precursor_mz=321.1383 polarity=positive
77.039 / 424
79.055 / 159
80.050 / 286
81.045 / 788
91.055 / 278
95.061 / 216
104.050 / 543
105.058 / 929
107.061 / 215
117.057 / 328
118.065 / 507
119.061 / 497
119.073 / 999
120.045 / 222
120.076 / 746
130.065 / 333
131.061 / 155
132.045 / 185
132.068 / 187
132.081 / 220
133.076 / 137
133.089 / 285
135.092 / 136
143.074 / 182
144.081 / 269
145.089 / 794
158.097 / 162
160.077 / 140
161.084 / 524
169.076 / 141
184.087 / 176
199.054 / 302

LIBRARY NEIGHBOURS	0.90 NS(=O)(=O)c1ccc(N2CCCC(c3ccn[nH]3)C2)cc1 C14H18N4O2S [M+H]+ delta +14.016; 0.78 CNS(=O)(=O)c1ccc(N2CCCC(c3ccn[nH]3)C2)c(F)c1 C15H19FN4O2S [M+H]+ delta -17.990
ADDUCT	[M+H]+
NEUTRAL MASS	320.1307
CANDIDATE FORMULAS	C23H16N2 (-1.0 ppm), C15H20N4O2S (+1.0 ppm), C22H21Cl (-6.7 ppm), C11H20N4O7 (-6.8 ppm); 48 CHNOPSFCl formulas within 10 ppm
FORMULA	C15H20N4O2S
GROUPS	aniline nitrogen, sulfonamide, benzene ring, piperidine, pyrazole
SMILES	CNS(=O)(=O)c1ccc(N2CCCC(c3ccn[nH]3)C2)cc1
INSTRUMENT	Bruker timsTOF Pro 2
COLLISION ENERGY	60 eV
CCS	178.1
